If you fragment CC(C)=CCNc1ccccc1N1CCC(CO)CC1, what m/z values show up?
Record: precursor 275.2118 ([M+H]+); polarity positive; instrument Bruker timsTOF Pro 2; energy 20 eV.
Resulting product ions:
[147.092: 7, 205.134: 9, 206.142: 100, 207.150: 76, 275.213: 11]
CCS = 165.3
